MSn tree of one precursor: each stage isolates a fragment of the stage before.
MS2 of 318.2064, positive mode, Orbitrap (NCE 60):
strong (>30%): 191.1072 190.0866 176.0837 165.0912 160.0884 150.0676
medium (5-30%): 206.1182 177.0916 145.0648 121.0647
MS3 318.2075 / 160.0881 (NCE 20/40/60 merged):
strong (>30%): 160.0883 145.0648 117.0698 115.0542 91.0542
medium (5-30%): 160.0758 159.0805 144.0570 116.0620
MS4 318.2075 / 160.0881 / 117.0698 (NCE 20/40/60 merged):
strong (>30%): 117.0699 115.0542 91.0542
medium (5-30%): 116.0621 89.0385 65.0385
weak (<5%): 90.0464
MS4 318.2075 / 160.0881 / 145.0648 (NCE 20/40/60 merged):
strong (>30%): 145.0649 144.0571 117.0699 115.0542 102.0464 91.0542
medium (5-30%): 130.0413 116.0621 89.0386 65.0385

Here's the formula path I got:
C19H28NO3+, minus C8H16NO2 gives C11H12O+, minus C2H3O gives C9H9+
C19H28NO3+, minus C8H16NO2 gives C11H12O+, minus CH3 gives C10H9O+
Adduct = [M+H]+
Formula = C19H27NO3
Smiles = COc1cc2c(cc1OC)C1CC(=O)C(CC(C)C)CN1CC2
Name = Tetrabenazine
